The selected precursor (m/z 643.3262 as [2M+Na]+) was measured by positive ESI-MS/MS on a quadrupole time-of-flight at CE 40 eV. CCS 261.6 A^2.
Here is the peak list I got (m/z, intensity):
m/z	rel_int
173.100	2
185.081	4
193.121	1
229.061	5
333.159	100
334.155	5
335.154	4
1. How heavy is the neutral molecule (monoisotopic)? 310.1681
2. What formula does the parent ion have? C38H44N4NaO4+
3. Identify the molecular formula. C19H22N2O2
4. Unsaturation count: 10
5. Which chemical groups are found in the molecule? amide, benzene ring, pyridine, pyrrolidine
6. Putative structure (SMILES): Cc1cc(=O)c(C(=O)N2CCCC2c2cc(C)ccc2C)c[nH]1
